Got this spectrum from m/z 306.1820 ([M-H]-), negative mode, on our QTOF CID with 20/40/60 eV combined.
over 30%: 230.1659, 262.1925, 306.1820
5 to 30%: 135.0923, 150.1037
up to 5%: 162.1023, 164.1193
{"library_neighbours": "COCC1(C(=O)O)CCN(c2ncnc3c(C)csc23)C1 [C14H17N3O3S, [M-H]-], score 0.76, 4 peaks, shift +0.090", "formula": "C16H25N3O3", "fragments": "262.1925 C15H24N3O-; 230.1659 C14H20N3-; 135.0923 C8H11N2-", "smiles": "COCC1(C(=O)O)CCCN(c2cc(C(C)(C)C)ncn2)C1"}
